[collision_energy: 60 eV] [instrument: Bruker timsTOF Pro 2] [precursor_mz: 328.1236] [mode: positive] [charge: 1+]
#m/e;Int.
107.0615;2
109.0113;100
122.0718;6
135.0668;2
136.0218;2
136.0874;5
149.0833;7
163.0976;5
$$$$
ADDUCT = [M+H]+
FORMULA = C16H17N5OS
SMILES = c1csc(-c2nc(CN3CCn4c(nnc4C4CC4)C3)co2)c1
